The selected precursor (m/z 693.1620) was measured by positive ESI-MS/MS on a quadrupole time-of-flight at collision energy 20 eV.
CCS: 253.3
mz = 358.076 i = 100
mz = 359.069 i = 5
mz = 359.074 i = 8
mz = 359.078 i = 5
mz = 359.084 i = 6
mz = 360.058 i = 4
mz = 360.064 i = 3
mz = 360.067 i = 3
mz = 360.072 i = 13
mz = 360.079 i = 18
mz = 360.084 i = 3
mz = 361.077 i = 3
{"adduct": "[2M+Na]+", "formula": "C16H18ClN3OS", "precursor_ion": "C32H36Cl2N6NaO2S2+"}
